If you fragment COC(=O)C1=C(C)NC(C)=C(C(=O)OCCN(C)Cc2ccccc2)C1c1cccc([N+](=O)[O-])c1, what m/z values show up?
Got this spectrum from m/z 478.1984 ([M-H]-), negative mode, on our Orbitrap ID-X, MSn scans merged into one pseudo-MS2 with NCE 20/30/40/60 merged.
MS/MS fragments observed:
strong (>30%): 45.993 61.988 92.026 122.024 224.071 355.165 478.197
medium (5-30%): 313.082
